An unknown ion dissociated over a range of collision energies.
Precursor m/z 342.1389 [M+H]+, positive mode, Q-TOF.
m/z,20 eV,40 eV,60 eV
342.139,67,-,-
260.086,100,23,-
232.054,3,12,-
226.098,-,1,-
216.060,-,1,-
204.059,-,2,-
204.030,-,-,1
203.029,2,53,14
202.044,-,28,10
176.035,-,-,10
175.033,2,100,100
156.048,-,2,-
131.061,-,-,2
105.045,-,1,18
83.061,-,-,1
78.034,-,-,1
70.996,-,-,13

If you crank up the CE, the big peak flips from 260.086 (C13H14N3OS+) to 175.033 (C9H7N2S+).
- What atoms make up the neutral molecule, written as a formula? C17H19N5OS
- Annotation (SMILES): Cc1nccn1CCCNC(=O)Cc1csc(-c2ccccn2)n1
